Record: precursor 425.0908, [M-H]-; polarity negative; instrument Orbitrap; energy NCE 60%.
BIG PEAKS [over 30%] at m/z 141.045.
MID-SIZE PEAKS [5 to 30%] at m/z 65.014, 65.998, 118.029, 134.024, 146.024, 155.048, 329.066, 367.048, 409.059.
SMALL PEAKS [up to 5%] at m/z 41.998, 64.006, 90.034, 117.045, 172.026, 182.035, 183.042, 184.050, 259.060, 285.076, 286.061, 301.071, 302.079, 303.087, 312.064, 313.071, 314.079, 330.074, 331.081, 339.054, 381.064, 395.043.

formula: C20H18N4O5S
groups: methoxy; benzene ring; pyrazole; pyrimidine
smiles: COc1cccc(-c2nc3c(c(S(C)(=O)=O)nn3-c3ccccc3)c(=O)[nH]2)c1OC
